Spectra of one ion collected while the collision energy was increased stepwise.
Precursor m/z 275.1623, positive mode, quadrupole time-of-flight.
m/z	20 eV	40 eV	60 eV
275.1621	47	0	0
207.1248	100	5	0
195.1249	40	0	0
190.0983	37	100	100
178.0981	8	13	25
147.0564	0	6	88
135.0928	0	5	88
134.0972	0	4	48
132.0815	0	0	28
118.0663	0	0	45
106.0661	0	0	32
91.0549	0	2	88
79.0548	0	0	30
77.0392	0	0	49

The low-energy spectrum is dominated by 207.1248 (C10H15N4O+), the high-energy spectrum by 190.0983 (C10H12N3O+).
State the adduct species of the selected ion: [M+H]+
Dominant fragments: 207.1248 C10H15N4O+, 195.1249 C9H15N4O+, 190.0983 C10H12N3O+, 178.0981 C9H12N3O+, 147.0564 C8H7N2O+, 135.0928 C8H11N2+, 118.0663 C8H8N+, 106.0661 C7H8N+
Empirical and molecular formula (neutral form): C13H18N6O
Record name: 3-{1-[(1H-imidazol-2-yl)methyl]piperidin-3-yl}-1H-pyrazole-5-carboxamide
Connectivity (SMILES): NC(=O)c1cc(C2CCCN(Cc3ncc[nH]3)C2)n[nH]1
